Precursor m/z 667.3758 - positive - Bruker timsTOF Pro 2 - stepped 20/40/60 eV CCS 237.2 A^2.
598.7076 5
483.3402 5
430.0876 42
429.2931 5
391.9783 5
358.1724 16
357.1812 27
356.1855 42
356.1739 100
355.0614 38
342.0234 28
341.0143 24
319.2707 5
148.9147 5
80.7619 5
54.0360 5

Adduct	[2M+H]+
Formula	C18H24FN3O2
Smiles	O=C1CCC(N2CCN(C(=O)Cc3cccc(F)c3)CC2)CCN1
Name	5-{4-[2-(3-fluorophenyl)acetyl]piperazin-1-yl}azepan-2-one
